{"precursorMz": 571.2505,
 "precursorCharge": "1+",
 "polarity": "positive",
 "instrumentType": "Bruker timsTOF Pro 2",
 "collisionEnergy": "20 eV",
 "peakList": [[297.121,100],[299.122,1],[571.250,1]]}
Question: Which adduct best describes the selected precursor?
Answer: [2M+Na]+
Question: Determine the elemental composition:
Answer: C15H18N2O3
Question: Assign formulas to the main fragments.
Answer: 297.121 C15H18N2NaO3+
Question: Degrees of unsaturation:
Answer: 8
